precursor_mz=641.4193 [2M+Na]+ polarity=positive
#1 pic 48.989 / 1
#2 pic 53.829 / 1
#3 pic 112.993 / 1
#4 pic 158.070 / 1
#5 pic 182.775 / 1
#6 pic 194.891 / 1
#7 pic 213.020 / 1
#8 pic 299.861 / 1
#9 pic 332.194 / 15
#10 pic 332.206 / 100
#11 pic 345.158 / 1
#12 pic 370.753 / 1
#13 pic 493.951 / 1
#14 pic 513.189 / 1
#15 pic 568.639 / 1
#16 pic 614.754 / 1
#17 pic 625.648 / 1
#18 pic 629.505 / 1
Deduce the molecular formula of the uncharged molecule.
C15H27N5O2
Fragmentation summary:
332.206 C15H27N5NaO2+
Predicted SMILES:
CCC1(C)CN(C(=O)NCc2n[nH]c(C(C)(C)C)n2)CCO1
Which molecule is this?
N-[(5-tert-butyl-1H-1,2,4-triazol-3-yl)methyl]-2-ethyl-2-methylmorpholine-4-carboxamide
Which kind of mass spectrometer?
Bruker timsTOF Pro 2
CE:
40 eV
Collision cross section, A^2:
255.1
